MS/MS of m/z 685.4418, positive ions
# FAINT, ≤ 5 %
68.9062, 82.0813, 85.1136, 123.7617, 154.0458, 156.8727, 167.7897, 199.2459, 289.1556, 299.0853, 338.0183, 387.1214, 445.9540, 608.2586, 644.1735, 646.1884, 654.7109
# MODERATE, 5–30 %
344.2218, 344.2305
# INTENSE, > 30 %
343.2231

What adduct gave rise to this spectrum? [2M+H]+. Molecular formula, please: C18H26N6O. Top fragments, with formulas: 343.2231 C18H27N6O+. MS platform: Bruker timsTOF Pro 2. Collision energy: stepped 20/40/60 eV. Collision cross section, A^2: 291.2.
